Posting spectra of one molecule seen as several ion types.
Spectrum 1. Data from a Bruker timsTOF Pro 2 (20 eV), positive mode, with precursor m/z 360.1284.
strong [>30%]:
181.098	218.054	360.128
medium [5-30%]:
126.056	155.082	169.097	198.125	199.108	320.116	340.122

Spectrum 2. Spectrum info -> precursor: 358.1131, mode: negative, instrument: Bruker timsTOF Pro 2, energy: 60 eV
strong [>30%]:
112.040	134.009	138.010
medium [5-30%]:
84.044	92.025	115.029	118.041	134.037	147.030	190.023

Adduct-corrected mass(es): 359.1211 from 360.1284 as [M+H]+; 359.1204 from 358.1131 as [M-H]-.
Elemental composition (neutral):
C14H16F3N5O3
Annotate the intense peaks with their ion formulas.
from the [M+H]+ precursor, 340.122 C14H16F2N5O3+; 320.116 C14H15FN5O3+; 218.054 C8H7F3N3O+; 181.098 C9H13N2O2+; 169.097 C8H13N2O2+
Putative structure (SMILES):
N1(C(=O)c2nc[nH]c2C(F)(F)F)CC(N2CC(C(=O)NC)CC2=O)C1
